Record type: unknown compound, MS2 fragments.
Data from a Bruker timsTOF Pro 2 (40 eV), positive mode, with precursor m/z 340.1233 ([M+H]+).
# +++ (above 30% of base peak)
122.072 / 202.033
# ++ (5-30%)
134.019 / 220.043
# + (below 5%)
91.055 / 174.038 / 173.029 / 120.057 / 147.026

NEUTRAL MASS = 339.1154
PRECURSOR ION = C17H18N5OS+
FRAGMENTS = 220.043 C9H8N4OS+; 202.033 C11H8NOS+; 174.038 C10H8NS+; 122.072 C6H8N3+; 91.055 C7H7+
DIAGNOSTIC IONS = 91.055 = benzyl/tropylium
FORMULA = C17H17N5OS
RDBE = 12
GROUPS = amide; benzene ring; thiazole
SMILES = O=C(NC1CCCn2ncnc21)c1csc(Cc2ccccc2)n1
